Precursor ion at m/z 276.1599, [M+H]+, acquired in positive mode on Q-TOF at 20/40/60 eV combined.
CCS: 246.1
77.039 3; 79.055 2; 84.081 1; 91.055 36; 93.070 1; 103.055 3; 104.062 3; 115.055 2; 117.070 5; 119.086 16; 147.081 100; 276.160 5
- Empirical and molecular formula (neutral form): C16H21NO3
- Determine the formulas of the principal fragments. 147.081 C10H11O+; 119.086 C9H11+; 117.070 C9H9+; 91.055 C7H7+; 77.039 C6H5+
- Please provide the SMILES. c1ccc(C(=O)NC(CC2CC2)C(=O)O)cc1C(C)C
